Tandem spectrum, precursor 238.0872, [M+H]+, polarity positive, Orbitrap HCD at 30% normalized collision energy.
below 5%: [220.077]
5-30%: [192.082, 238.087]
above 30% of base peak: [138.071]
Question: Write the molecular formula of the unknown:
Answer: C12H12FNO3
Question: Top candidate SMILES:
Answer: Cc1cc(N2CC(C(=O)O)CC2=O)ccc1F
